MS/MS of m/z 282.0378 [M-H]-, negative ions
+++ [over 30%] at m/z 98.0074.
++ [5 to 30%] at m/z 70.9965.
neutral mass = 283.0449
formula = C11H13N3O2S2
precursor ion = C11H12N3O2S2-
fragments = 98.0074 C4H4NS-
groups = sulfone; pyridine; thiazole
smiles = c1(CNc2ccc(S(C)(=O)=O)nc2)nc(C)cs1
instrument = Bruker timsTOF Pro 2
collision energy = 40 eV
ccs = 166.3
